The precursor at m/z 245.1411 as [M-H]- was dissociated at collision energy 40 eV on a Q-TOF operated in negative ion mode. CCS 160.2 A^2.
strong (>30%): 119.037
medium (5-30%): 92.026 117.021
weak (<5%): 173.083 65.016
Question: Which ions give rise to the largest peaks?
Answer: 119.037 C5H3N4-; 117.021 C5HN4-; 92.026 C4H2N3-
Question: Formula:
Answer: C13H18N4O
Question: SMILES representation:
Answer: CC(C)C(O)C1(CNc2cnc(C#N)cn2)CC1
